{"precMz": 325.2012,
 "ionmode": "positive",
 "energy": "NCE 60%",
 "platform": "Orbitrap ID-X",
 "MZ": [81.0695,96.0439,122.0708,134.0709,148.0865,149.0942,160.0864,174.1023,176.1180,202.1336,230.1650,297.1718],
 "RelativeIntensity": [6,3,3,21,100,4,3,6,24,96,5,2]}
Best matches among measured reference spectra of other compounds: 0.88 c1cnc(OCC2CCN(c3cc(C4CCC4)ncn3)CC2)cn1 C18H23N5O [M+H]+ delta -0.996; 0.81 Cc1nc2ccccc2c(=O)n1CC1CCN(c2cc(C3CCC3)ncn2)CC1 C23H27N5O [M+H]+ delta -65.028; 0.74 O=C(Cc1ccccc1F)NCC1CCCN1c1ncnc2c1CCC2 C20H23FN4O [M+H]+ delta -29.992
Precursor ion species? [M+H]+
Formula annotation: C19H24N4O
Propose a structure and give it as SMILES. c1cc(OCC2CCCN(c3cc(C4CCC4)ncn3)C2)ccn1
